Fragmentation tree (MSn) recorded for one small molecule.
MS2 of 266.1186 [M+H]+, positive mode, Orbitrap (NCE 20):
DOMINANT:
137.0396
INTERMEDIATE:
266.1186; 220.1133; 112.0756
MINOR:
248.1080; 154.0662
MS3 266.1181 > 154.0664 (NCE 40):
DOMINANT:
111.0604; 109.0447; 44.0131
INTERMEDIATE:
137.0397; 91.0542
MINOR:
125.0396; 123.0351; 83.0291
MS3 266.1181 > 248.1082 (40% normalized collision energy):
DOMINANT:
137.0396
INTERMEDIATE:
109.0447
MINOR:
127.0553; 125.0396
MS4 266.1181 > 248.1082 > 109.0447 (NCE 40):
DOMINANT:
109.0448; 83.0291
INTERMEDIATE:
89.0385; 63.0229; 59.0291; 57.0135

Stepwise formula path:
C14H17FNO3+ -(C6H8O2)-> C8H9FNO+
C14H17FNO3+ -(H2O)-> C14H15FNO2+ -(C7H9NO2)-> C7H6F+
{"formula": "C14H16FNO3", "smiles": "Cc1ccc(F)cc1C(=O)NC1CCC(C(=O)O)C1"}
